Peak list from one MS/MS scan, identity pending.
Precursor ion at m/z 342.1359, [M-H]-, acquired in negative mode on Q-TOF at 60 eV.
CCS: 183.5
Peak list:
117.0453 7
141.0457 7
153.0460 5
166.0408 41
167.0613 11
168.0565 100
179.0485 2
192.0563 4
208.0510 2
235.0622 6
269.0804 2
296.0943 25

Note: [M-H]- assumed; M = 342.1359 + 1.0073 = 343.1432 Da.
Tolerance 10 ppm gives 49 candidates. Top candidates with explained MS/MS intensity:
C20H17N5O -0.4 ppm, 99%
C17H18FN5O2 -3.7 ppm, 99%
C18H22N3O2P -5.2 ppm, 99%
C19H22ClN3O -5.7 ppm, 96%
Rather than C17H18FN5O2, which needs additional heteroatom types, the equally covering C20H17N5O is selected (-0.4 ppm, RDBE 15).
Going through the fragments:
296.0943 C18H10N5-, loss of C2H6O
235.0622 C13H7N4O-, loss of C7H9N
168.0565 C10H6N3-, loss of C10H10N2O
167.0613 C11H7N2-, loss of C9H9N3O
166.0408 C10H4N3-, loss of C10H12N2O
141.0457 C9H5N2-, loss of C11H11N3O
117.0453 C7H5N2-, loss of C13H11N3O
Which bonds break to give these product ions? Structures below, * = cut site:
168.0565 *Nc1c(C#N)cnc2ccccc12
166.0408 *Nc1c(C#N)cnc2ccccc12
141.0457 *Nc1c(*)cnc2ccccc12
Compound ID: 4-{[1-(pyridine-2-carbonyl)pyrrolidin-3-yl]amino}quinoline-3-carbonitrile; molecular formula C20H17N5O; SMILES N#Cc1cnc2ccccc2c1NC1CCN(C(=O)c2ccccn2)C1
